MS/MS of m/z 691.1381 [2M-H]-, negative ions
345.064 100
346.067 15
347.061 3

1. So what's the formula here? C17H15ClN2O4
2. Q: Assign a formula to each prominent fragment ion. 345.064 C17H14ClN2O4-
3. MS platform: Bruker timsTOF Pro 2
4. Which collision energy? 20 eV
5. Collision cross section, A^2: 253.7
